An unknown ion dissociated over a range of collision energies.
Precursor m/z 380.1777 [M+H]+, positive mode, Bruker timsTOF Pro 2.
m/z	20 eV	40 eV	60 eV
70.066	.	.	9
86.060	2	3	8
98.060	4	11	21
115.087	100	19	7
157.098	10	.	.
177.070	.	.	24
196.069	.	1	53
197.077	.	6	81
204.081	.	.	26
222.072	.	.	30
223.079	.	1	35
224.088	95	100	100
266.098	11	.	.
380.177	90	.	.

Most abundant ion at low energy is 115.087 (C5H11N2O+); at high energy it is 224.088 (C15H11FN+).
Question: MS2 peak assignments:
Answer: 266.098 C17H13FNO+, 224.088 C15H11FN+, 223.079 C15H10FN+, 222.072 C15H9FN+, 204.081 C15H10N+, 177.070 C14H9+, 115.087 C5H11N2O+, 98.060 C5H8NO+
Question: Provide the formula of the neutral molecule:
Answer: C22H22FN3O2
Question: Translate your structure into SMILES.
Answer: O=C(N)C1CCN(C(=O)CCc2c(-c3ccc(F)cc3)[nH]c3ccccc23)C1
